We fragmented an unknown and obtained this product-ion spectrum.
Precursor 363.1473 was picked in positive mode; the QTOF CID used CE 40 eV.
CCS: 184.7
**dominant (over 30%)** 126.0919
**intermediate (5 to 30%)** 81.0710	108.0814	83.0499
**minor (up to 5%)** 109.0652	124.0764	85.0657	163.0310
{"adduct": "[M+H]+", "formula": "C17H19FN4O4", "smiles": "O=C(O)CC1CCCN(C(=O)NCc2nc(-c3cccc(F)c3)no2)C1"}
